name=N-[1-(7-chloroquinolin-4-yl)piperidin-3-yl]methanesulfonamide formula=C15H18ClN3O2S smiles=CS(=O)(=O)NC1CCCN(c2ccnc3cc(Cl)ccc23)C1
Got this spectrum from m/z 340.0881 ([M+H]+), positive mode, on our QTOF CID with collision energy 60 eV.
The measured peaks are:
205.048	607
203.037	492	C11H8ClN2+
191.037	999	C10H8ClN2+
190.037	206
177.034	333
163.019	328
156.068	369	C10H8N2+
